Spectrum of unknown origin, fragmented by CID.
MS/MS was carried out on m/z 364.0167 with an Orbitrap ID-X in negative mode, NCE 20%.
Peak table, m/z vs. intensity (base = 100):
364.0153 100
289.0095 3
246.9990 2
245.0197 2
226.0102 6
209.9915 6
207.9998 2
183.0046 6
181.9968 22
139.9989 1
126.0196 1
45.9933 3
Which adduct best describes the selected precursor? [M-H]-
What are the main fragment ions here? 226.0102 C7H4N3O6-; 183.0046 C6H3N2O5-; 181.9968 C6H2N2O5-
Which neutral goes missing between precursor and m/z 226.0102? C5H2N2O3
Give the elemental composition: C12H7N5O9
Double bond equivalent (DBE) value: 12
Chemical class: Phenols / Nitrophenols
What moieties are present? amide, phenol, nitro, benzene ring, furan
Structure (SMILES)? O=C(NN=Cc1ccc([N+](=O)[O-])o1)c1cc([N+](=O)[O-])cc([N+](=O)[O-])c1O
What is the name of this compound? Nifursol
